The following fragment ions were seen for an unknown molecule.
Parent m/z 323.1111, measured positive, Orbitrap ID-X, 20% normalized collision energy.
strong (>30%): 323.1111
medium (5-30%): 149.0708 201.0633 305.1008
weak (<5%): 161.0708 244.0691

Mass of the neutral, [M+H]+ basis: 323.1111 - 1.0073 = 322.1038 Da
Candidate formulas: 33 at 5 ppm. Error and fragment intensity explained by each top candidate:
C13H10N10O -0.3 ppm, 100%
C9H15FN6O6 +0.4 ppm, 85%
C15H13F3N4O -1.0 ppm, 100%
C10H19N4O6P -1.2 ppm, 85%
C10H11FN10O2 -3.8 ppm, 100%
Candidates C15H13F3N4O and C13H10N10O explain the spectrum equally; C15H13F3N4O is correct (-1.0 ppm, RDBE 10).
Annotated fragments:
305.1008 C15H12F3N4+, loss of water (H2O)
201.0633 C9H8F3N2+, loss of C6H6N2O
161.0708 C9H9N2O+, loss of C6H5F3N2
149.0708 C8H9N2O+, loss of C7H5F3N2
Structural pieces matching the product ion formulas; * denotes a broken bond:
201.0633 *C1CN(c2cc(C(F)(F)F)ccn2)C1
161.0708 *CC(C*)NC(=O)c1ccccn1
Conclusion: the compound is O=C(NC1CN(c2cc(C(F)(F)F)ccn2)C1)c1ccccn1, formula C15H13F3N4O.
